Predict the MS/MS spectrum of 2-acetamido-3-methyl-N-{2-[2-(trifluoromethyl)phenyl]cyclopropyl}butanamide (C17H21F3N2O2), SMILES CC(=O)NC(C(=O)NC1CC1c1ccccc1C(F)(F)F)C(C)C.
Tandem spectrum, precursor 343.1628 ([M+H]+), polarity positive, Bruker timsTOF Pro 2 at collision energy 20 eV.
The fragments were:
72.0810 14 C4H10N+
105.0712 8
114.0921 100 C6H12NO+
136.0400 5 C7H6NO2+
142.0870 44 C7H12NO2+
162.1282 3
165.0508 2 C10H7F2+
182.0782 9
185.0580 21 C10H8F3+
185.0704 3
202.0841 54 C10H11F3N+
CCS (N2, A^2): 176.6
